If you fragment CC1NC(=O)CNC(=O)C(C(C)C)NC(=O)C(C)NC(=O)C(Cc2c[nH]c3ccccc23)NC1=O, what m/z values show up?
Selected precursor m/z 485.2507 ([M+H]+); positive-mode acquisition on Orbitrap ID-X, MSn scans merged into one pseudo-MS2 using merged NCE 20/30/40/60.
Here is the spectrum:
72.0807 81
89.0386 56
117.0574 100
130.0652 60
132.0808 96
144.0809 54
158.0839 49
159.0918 52
168.0810 43
171.0919 59
228.1349 45
299.1721 53
